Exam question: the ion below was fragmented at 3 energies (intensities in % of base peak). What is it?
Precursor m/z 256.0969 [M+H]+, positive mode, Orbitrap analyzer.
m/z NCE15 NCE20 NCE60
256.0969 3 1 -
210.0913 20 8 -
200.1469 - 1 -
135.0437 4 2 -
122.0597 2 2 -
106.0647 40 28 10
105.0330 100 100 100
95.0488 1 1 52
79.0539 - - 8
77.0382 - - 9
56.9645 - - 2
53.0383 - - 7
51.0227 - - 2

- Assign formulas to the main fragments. 210.0913 C14H12NO+, 106.0647 C7H8N+, 105.0330 C7H5O+
- From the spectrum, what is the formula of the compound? C15H13NO3
- Classification: Benzene and substituted derivatives / Benzoic acids and derivatives
- What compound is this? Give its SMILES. O=C(NC(C(=O)O)c1ccccc1)c1ccccc1
